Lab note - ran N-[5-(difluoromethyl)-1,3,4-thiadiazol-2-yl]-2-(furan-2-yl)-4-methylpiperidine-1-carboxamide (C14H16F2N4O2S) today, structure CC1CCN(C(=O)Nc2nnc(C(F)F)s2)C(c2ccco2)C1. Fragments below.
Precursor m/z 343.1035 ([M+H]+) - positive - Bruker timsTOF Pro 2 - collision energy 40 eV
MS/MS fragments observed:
strong (>30%): 81.034 152.010 177.989
medium (5-30%): 84.081 91.054 93.070 98.097 121.065 131.086 132.003 147.080 149.062 149.097 164.108 184.028 192.103
weak (<5%): 95.049 96.081 138.074 186.025
CCS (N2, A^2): 171.9
